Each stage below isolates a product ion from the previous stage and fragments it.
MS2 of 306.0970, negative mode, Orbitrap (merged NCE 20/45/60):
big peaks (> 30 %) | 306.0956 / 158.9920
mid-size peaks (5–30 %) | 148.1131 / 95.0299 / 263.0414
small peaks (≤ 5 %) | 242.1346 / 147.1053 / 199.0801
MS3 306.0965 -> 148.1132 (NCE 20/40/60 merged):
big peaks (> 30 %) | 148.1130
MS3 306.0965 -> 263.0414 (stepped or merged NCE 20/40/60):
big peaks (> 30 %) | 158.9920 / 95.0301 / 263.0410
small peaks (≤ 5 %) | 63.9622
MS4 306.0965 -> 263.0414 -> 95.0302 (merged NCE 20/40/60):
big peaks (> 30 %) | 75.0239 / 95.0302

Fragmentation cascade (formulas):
C16H17FNO2S- -(C6H3FO2S)-> C10H14N-
Q: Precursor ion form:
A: [M-H]-
Q: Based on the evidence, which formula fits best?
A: C16H18FNO2S
Q: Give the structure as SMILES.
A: CCCCc1ccc(NS(=O)(=O)c2ccc(F)cc2)cc1
